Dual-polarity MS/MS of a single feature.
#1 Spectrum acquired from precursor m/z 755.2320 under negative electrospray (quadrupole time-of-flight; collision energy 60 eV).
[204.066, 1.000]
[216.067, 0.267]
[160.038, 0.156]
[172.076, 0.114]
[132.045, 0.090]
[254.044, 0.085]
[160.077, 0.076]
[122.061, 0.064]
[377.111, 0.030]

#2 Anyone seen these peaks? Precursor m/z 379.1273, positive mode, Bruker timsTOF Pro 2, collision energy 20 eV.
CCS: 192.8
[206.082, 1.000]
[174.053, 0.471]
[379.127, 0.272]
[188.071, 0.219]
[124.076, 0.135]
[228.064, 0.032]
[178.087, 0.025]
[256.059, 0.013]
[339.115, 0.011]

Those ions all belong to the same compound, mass 378.1196 from 755.2320 as [2M-H]-; 378.1200 from 379.1273 as [M+H]+.
Which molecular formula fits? C19H17F3N2O3. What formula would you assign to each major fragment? from the [M+H]+ precursor, 228.064 C11H9F3NO+; 206.082 C11H12NO3+; 188.071 C11H10NO2+; 174.053 C8H7F3N+; 124.076 C7H10NO+. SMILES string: Cc1ccc(NC(=O)C2CC(=O)N(c3cccc(C(F)(F)F)c3)C2)c(O)c1. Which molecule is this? N-(2-hydroxy-4-methylphenyl)-5-oxo-1-[3-(trifluoromethyl)phenyl]pyrrolidine-3-carboxamide.
